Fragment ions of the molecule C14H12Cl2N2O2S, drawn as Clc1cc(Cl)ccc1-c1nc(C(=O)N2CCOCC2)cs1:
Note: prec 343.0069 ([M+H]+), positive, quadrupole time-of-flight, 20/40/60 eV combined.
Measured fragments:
255.9395 ... 100 [C10H4Cl2NOS+]
343.0083 ... 63 [C14H13Cl2N2O2S+]
227.9442 ... 28 [C9H4Cl2NS+]
183.9720 ... 23
273.9495 ... 8
192.9752 ... 5 [C9H4ClNS+]
195.9718 ... 3
